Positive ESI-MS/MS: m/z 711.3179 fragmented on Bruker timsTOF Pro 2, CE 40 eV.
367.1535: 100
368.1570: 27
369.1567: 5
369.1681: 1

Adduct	[2M+Na]+
Formula	C18H21FN4O2
Fragments	367.1535 C18H21FN4NaO2+
